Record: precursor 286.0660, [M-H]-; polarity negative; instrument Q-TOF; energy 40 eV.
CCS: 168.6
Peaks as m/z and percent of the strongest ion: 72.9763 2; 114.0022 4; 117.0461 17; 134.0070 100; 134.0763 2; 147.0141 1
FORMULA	C14H13N3O2S
PRECURSOR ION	C14H12N3O2S-
RDBE	10
SMILES	C(#N)c1ccc(SC(C)C(=O)Nc2cc(C)no2)cc1
